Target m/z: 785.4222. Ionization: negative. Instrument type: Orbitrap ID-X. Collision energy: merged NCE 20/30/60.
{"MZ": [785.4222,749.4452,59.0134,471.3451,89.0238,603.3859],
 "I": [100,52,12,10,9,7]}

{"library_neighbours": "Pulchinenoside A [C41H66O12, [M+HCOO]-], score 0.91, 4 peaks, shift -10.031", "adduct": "[M+Cl]-", "neutral_mass": "750.4554", "formula": "C41H66O12", "fragments": "749.4452 C41H65O12-; 471.3451 C30H47O4-; 89.0238 C3H5O3-; 59.0134 C2H3O2-", "np_class": "Terpenoids > Triterpenoids > Oleanane triterpenoids", "smiles": "CC1OC(OC2C(OC3CCC4(C)C(CCC5(C)C4CC=C4C6CC(C)(C)CCC6(C(=O)O)CCC45C)C3(C)CO)OCC(O)C2O)C(O)C(O)C1O", "name": "alpha-Hederin", "reported_from": "Hedera helix, Kalopanax septemlobus, Hedera taurica, among others"}
